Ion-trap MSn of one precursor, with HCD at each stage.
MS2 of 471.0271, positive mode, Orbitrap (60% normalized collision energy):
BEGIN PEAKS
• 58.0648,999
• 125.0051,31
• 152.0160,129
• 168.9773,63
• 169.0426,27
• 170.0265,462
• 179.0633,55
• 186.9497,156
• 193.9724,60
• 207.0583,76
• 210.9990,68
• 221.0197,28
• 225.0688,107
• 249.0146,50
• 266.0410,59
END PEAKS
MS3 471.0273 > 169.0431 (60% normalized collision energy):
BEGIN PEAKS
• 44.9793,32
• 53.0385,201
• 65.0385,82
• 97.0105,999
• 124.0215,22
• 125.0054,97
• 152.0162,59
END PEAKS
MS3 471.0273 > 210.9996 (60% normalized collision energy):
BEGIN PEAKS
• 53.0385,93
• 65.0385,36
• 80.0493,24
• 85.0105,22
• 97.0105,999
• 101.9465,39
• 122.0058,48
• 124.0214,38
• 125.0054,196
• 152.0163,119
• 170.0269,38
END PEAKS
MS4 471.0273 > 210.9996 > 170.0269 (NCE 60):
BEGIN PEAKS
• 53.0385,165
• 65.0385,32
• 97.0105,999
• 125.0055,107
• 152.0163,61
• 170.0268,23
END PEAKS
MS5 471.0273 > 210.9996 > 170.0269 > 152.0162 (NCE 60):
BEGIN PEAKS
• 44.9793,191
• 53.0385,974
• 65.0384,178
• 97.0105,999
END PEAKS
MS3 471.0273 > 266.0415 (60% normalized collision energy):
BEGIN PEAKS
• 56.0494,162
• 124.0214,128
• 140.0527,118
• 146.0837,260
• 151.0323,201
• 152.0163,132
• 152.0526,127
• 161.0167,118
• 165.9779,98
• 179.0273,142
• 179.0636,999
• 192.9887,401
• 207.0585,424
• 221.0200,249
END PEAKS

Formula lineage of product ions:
C16H20BrN6O2S2+ -(C9H11BrN4OS)-> C7H9N2OS+
C16H20BrN6O2S2+ -(C8H13BrN4O)-> C8H7N2OS2+
C16H20BrN6O2S2+ -(C5H8BrN3O)-> C11H12N3OS2+
{"adduct": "[M+H]+", "formula": "C16H19BrN6O2S2", "smiles": "CCN1CCc2c(sc(NC(=S)NC(=O)c3c(Br)cnn3C)c2C(N)=O)C1"}
